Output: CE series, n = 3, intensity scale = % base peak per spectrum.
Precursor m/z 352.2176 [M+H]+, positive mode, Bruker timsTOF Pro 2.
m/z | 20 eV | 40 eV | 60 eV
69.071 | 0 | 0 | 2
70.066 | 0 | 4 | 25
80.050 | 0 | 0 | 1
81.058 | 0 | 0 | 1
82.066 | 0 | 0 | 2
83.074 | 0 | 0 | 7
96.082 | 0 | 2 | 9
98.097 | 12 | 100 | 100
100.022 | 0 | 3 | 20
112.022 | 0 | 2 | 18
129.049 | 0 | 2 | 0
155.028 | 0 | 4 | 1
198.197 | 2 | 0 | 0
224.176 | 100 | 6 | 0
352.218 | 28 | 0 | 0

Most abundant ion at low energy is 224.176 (C12H22N3O+); at high energy it is 98.097 (C6H12N+).
{"fragments": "224.176 C12H22N3O+; 112.022 C5H6NS+; 100.022 C4H6NS+; 98.097 C6H12N+; 70.066 C4H8N+", "formula": "C17H29N5OS", "smiles": "c1csc(CCNC(=O)NC2CCN(C3CCN(C)CC3)CC2)n1", "name": "1-{1'-methyl-[1,4'-bipiperidin]-4-yl}-3-[2-(1,3-thiazol-2-yl)ethyl]urea"}
